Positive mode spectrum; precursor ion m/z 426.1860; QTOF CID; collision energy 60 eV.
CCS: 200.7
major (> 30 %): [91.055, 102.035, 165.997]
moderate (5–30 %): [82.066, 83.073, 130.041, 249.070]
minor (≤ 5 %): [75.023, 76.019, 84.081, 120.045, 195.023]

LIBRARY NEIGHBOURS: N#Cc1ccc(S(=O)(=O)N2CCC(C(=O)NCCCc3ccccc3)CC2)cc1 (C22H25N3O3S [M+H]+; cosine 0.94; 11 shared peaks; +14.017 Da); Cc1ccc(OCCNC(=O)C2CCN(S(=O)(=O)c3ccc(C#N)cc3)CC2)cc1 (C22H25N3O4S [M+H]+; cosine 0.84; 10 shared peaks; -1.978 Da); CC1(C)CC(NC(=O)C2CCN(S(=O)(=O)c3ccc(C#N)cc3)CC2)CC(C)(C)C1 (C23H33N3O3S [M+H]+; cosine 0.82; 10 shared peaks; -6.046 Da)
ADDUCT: [M+H]+
NEUTRAL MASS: 425.1773
FORMULA: C23H27N3O3S
FRAGMENTS: 165.997 C7H4NO2S+, 102.035 C7H4N+, 91.055 C7H7+, 83.073 C5H9N+, 82.066 C5H8N+
DIAGNOSTIC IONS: 91.055 = benzyl/tropylium
SMILES: c1cccc(CCC(C)NC(=O)C2CCN(S(=O)(=O)c3ccc(C#N)cc3)CC2)c1
